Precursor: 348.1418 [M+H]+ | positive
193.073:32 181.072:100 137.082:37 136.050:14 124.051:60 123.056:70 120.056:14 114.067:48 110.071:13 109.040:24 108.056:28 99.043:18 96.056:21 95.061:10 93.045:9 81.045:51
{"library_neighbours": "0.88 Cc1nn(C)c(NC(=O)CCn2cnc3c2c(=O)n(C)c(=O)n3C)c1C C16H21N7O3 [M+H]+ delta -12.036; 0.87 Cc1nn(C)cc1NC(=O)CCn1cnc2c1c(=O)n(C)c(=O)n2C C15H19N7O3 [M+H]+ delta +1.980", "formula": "C14H17N7O4", "rdbe": "10", "smiles": "COc1cc(NC(=O)CCn2cnc3c2c(=O)n(C)c(=O)n3C)n[nH]1", "instrument": "Bruker timsTOF Pro 2", "collision_energy": "60 eV", "ccs": "177.6"}
